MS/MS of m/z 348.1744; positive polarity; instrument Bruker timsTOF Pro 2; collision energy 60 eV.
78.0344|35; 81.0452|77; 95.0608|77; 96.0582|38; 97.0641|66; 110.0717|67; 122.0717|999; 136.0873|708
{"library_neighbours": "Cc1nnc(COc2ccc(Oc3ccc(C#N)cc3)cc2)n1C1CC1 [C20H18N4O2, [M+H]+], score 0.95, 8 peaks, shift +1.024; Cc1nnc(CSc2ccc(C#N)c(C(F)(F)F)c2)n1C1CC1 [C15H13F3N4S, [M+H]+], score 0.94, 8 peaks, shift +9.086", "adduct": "[M+H]+", "neutral_mass": "347.1667", "formula": "C18H25N3O2S", "smiles": "Cc1ccc(C(C)(C)C)cc1S(=O)(=O)Cc1nnc(C)n1C1CC1"}
